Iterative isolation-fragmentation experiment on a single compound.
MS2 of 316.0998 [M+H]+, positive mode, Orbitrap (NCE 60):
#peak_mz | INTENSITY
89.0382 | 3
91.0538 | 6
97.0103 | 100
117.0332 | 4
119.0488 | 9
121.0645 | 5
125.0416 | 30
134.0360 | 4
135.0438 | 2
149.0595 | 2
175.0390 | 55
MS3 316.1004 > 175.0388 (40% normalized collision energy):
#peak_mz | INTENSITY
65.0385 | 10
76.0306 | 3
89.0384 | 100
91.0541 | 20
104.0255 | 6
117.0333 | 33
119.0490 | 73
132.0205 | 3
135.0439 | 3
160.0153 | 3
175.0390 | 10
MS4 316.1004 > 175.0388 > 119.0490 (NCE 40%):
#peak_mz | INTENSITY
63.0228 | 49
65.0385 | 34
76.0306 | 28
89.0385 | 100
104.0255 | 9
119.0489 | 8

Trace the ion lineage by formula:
C17H18NO3S+ -(C7H11NS)-> C10H7O3+ -(C2O2)-> C8H7O+
Assigned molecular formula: C17H17NO3S. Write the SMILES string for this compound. COc1cccc2cc(C(=O)NC(C)Cc3cccs3)oc12.
